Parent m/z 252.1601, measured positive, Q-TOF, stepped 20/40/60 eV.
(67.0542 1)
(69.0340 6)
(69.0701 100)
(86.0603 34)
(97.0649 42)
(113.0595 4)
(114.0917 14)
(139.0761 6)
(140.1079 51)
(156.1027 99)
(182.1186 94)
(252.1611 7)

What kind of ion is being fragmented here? [M+H]+. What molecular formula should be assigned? C14H21NO3. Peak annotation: 182.1186 C10H16NO2+; 156.1027 C8H14NO2+; 69.0701 C5H9+. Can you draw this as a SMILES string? C(C(=O)OCCC#C)C(C)NC(=O)C1CCCC1. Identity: but-3-yn-1-yl 3-(cyclopentylformamido)butanoate.
